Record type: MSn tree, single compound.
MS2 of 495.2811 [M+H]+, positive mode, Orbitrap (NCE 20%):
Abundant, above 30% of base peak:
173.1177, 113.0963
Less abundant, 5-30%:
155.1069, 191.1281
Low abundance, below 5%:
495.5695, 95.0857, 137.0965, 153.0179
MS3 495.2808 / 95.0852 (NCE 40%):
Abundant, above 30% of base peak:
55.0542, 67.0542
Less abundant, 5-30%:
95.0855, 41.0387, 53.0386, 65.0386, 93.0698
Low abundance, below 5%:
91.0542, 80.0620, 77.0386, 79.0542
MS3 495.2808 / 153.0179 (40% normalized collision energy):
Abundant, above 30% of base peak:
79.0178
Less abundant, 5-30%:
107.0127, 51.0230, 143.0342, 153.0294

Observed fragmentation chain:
C23H43O11+, minus C16H32O11 gives C7H11+
C23H43O11+, minus C16H38O7 gives C7H5O4+
Question: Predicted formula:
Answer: C23H42O11
Question: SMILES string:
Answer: CCC(C)C(CC(O)CC(=O)O)OC(=O)CC(O)CC(OC1OC(CO)C(O)C1O)C(C)CC
